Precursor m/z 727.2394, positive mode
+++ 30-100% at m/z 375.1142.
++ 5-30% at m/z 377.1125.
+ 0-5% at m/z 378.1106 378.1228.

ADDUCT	[2M+Na]+
FORMULA	C20H20N2O2S
RDBE	12
INSTRUMENT	Bruker timsTOF Pro 2
COLLISION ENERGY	20 eV
CCS	261.4
